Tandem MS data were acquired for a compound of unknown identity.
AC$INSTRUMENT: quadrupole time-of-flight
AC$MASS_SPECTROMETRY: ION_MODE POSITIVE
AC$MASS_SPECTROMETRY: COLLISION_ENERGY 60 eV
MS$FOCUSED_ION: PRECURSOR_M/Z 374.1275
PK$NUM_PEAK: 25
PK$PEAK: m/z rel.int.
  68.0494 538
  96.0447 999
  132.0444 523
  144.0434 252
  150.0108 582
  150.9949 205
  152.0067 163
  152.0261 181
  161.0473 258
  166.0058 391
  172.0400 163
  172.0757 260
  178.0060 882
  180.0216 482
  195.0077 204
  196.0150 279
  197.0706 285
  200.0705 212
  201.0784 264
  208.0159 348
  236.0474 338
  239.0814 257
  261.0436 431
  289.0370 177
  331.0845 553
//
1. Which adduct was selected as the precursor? [M+H]+
2. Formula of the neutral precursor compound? C19H20ClN3O3
3. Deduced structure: CN1CCc2nc(C=Cc3cc(Cl)c4c(c3)OCCCO4)[nH]c(=O)c2C1
